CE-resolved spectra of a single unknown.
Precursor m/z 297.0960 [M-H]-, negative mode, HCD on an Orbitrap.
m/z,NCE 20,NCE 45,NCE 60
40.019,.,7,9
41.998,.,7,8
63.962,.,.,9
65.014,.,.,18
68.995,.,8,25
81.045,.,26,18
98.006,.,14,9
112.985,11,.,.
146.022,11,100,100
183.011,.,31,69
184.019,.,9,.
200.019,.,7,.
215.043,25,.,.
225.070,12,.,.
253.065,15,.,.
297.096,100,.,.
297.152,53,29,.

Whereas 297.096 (C13H12F3N4O-) is the most intense fragment under gentle conditions, 146.022 (C6H3F3N-) prevails under harsh ones.
Fragments: 146.022 C6H3F3N-; 81.045 C4H5N2-; 68.995 CF3-; 65.014 C3HN2-
Formula: C13H13F3N4O
Smiles: Cc1cc(C(=O)NC(C)c2ccc(C(F)(F)F)nc2)n[nH]1
